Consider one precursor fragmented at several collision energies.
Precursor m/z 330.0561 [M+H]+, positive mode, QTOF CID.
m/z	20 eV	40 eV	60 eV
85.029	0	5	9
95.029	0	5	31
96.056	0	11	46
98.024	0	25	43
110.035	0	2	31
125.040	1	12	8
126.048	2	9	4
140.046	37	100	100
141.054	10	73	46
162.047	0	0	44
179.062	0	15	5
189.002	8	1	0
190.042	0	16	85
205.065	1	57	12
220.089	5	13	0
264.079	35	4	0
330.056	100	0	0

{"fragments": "125.040 C7H6FO+; 110.035 C4H4N3O+; 96.056 C4H6N3+; 95.029 C6H4F+", "formula": "C12H12FN3O5S", "smiles": "COc1ccc(S(=O)(=O)Nc2cc(C(=O)O)n(C)n2)cc1F"}
